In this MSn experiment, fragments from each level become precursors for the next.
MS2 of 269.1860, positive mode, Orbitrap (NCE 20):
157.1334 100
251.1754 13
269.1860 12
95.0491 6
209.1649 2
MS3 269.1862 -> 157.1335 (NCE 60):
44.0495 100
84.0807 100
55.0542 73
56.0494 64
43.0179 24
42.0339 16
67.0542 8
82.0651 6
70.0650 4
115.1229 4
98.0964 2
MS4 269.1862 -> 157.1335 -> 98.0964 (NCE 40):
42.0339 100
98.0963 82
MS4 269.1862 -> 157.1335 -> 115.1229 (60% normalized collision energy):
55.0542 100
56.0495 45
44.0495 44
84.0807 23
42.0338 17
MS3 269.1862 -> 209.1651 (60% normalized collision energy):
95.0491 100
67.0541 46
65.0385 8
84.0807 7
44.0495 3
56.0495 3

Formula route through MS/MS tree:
C14H25N2O3+ -(C6H8O2)-> C8H17N2O+ -(C2H5NO)-> C6H12N+
C14H25N2O3+ -(C6H8O2)-> C8H17N2O+ -(C2H2O)-> C6H15N2+
C14H25N2O3+ -(C2H4O2)-> C12H21N2O+
Adduct	[M+H]+
Formula	C14H24N2O3
Smiles	CC(=O)N1CCC(CN(C)C(=O)C2(O)CCCC2)C1
